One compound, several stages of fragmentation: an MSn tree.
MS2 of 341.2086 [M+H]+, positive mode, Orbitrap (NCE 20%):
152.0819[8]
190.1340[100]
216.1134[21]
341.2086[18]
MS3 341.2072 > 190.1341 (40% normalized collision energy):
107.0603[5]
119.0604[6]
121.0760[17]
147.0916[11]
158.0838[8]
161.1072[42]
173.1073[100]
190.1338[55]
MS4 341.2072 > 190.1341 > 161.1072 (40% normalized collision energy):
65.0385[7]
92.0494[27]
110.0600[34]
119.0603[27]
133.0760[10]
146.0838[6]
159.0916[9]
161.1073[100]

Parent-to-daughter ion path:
C18H25N6O+ -(C7H9N3O)-> C11H16N3+ -(CH3N)-> C10H13N2+
Q: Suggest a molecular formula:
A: C18H24N6O
Q: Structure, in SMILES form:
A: n1cc(NC(=O)N2Cc3ncccc3N3CCCC3C2)cn1C(C)C
